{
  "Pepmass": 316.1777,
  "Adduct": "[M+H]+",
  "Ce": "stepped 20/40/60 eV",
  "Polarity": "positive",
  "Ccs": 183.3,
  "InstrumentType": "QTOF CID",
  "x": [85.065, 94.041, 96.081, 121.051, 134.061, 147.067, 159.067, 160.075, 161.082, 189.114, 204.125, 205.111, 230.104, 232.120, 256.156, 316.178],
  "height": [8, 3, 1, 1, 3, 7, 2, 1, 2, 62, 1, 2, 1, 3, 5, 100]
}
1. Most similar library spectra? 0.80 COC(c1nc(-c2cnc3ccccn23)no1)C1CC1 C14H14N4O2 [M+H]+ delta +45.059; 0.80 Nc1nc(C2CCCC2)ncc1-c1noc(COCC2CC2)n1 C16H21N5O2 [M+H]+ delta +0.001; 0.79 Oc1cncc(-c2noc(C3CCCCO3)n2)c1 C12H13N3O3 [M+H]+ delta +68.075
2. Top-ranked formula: C16H21N5O2
3. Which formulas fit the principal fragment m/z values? 256.156 C14H18N5+; 189.114 C10H13N4+; 85.065 C5H9O+
4. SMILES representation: COC(c1nc(-c2cnc(C3CCCC3)nc2N)no1)C1CC1
